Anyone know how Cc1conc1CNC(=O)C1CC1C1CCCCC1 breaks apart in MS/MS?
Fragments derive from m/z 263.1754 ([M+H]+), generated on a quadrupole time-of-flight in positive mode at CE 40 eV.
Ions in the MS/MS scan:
# BIG PEAKS, 30-100%
91.055	105.070
# MID-SIZE PEAKS, 5-30%
67.055	77.039	79.055	81.071	107.086	133.102
# SMALL PEAKS, 0-5%
83.049	93.070	95.086	131.086
